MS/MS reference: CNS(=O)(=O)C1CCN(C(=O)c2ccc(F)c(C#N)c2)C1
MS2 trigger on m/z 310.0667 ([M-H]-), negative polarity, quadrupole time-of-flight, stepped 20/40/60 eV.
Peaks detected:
310.068 17 C13H13FN3O3S-
246.105 4
120.025 5 C7H3FN-
100.019 3 C7H2N-
93.997 100 CH4NO2S-
64.971 9 HO2S-
63.963 6 O2S-
